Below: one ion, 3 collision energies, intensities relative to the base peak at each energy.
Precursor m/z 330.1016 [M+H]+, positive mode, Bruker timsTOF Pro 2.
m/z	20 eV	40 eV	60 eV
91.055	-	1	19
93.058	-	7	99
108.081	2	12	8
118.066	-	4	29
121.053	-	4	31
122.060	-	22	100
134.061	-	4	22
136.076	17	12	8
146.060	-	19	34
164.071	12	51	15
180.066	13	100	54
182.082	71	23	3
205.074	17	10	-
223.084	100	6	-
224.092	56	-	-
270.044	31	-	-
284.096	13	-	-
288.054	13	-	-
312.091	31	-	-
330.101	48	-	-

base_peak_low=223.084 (C11H13NO4+); base_peak_high=122.060 (C7H8NO+)
fragments	312.091 C14H18NO5S+; 288.054 C11H14NO6S+; 284.096 C13H18NO4S+; 270.044 C11H12NO5S+; 224.092 C11H14NO4+; 223.084 C11H13NO4+; 205.074 C11H11NO3+; 182.082 C9H12NO3+
formula	C14H19NO6S
smiles	Cc1cc(OCC(=O)O)ccc1NC(=O)CS(=O)(=O)C(C)C
